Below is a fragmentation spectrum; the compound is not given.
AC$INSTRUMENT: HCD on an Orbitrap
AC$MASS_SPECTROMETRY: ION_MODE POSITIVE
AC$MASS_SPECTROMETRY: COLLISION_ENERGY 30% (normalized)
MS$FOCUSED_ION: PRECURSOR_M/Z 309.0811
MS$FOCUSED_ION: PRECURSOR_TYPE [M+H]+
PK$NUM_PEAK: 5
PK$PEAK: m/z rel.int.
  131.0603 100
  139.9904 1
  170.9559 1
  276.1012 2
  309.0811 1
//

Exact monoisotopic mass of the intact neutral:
308.0732
Precursor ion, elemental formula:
C16H13N4OS+
Give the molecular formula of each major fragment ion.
131.0603 C8H7N2+
Ion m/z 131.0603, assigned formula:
C8H7N2+
Seeing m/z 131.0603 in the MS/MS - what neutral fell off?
C8H6N2OS
Elemental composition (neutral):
C16H12N4OS
What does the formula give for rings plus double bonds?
13
Functional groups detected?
thioether, benzene ring, imidazole, pyrimidine
Propose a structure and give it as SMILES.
O=c1nc(SCc2nc3ccccc3[nH]2)[nH]c2ccccc12
